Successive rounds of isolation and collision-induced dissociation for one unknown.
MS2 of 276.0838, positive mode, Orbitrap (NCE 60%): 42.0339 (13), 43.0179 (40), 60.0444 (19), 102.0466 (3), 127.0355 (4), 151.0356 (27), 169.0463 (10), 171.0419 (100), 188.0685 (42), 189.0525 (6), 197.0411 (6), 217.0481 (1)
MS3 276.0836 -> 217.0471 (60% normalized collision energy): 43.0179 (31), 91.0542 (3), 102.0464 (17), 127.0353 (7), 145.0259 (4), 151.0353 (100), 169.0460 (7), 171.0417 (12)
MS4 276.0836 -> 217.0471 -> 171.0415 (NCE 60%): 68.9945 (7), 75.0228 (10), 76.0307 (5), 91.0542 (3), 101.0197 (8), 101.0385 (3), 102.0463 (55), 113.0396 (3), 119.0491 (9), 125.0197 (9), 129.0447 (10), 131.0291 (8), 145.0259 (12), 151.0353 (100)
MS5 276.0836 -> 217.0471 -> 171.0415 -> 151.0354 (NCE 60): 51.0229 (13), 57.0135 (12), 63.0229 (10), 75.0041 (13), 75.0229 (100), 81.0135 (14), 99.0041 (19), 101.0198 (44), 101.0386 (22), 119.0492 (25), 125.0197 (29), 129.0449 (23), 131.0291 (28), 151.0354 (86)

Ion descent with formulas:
C12H13F3NO3+ -(C2H5NO)-> C10H8F3O2+ -(CH2O2)-> C9H6F3+ -(FH)-> C9H5F2+
Which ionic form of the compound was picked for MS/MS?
[M+H]+
Composition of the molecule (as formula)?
C12H12F3NO3
Structural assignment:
CC(=O)NC(C)(C(=O)O)c1cccc(C(F)(F)F)c1
